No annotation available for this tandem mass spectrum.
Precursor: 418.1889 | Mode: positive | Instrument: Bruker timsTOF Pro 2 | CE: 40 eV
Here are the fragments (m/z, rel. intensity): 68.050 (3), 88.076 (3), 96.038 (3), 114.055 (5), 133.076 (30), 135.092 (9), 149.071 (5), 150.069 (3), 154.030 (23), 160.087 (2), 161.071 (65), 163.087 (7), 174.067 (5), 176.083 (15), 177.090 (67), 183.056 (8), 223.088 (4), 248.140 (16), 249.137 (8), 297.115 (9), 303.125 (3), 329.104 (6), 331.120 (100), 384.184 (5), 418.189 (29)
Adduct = [M+H]+
Formula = C20H24FN5O4
Smiles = c1(C2CCCN(Cc3c(F)cccc3[N+](=O)[O-])C2)n[nH]cc1C(=O)N1CCOCC1
